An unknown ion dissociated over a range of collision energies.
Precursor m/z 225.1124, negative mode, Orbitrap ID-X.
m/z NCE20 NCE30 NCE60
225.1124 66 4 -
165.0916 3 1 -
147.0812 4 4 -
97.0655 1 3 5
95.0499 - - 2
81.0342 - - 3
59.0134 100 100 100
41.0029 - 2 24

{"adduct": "[M-H]-", "fragments": "59.0134 C2H3O2-, 41.0029 C2HO-", "formula": "C12H18O4", "np_class": "Fatty acids > Octadecanoids", "smiles": "O=C(O)CC1CCC(=O)C1CC=CCCO", "name": "12-hydroxyjasmonic acid"}
